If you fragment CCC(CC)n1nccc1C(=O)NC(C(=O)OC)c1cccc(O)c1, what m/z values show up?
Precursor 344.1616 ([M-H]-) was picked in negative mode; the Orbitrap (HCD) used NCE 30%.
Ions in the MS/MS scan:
<peak mz="67.030" i="0.03"/> <peak mz="118.029" i="0.22"/> <peak mz="149.108" i="0.03"/> <peak mz="198.067" i="0.16"/> <peak mz="268.145" i="0.49"/>
<peak mz="284.140" i="0.03"/> <peak mz="312.135" i="1.00"/> <peak mz="344.161" i="0.03"/>
